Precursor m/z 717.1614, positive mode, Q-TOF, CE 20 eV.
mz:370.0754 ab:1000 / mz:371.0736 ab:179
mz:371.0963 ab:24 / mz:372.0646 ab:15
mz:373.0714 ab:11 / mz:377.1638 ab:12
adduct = [2M+Na]+
neutral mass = 347.0852
formula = C15H14FN5O2S
